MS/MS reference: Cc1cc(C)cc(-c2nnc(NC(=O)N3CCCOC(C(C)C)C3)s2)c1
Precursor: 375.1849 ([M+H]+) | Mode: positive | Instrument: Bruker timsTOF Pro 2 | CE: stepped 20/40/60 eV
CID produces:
Peak | mass/charge | INTENSITY
:--- | :--- | :---
1 | 84.0450 | 2
2 | 86.0606 | 2
3 | 105.0704 | 5
4 | 131.0731 | 5
5 | 132.0810 | 16
6 | 144.1387 | 34
7 | 232.0545 | 100
8 | 375.1854 | 34
